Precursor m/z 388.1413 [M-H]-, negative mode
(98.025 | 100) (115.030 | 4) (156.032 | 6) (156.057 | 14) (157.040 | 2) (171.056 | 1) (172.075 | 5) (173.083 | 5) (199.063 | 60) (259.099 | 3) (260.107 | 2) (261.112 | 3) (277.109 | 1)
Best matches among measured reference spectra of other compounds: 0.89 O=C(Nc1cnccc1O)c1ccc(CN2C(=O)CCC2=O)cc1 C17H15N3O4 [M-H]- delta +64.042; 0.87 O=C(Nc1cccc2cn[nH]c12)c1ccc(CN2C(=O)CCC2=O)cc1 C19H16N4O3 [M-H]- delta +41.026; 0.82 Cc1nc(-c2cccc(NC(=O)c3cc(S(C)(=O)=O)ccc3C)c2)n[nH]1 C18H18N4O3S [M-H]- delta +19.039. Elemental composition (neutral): C21H19N5O3. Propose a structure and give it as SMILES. c1cc(NC(=O)c2ccc(CN3C(=O)CCC3=O)cc2)cc(-c2n[nH]c(C)n2)c1. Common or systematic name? 4-[(2,5-dioxopyrrolidin-1-yl)methyl]-N-[3-(5-methyl-1H-1,2,4-triazol-3-yl)phenyl]benzamide. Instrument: Bruker timsTOF Pro 2. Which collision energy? 60 eV. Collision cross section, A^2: 184.8.
